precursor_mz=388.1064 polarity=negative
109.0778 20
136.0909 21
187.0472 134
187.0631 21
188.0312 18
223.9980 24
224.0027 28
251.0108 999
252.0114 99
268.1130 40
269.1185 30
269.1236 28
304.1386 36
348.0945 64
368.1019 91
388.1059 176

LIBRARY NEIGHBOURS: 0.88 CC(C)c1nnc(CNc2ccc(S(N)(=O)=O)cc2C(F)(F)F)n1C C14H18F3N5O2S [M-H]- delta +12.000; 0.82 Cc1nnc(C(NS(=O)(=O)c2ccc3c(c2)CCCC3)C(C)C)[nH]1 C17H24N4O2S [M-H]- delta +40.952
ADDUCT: [M-H]-
FORMULA: C15H18F3N5O2S
NEUTRAL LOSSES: FH (hydrogen fluoride) to 368.1019
SMILES: NS(=O)(=O)c1ccc(NCc2nnc3n2CCCCC3)c(C(F)(F)F)c1
NAME: 4-[({5H,6H,7H,8H,9H-[1,2,4]triazolo[4,3-a]azepin-3-yl}methyl)amino]-3-(trifluoromethyl)benzene-1-sulfonamide
INSTRUMENT: Bruker timsTOF Pro 2
COLLISION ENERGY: 40 eV
CCS: 202.4
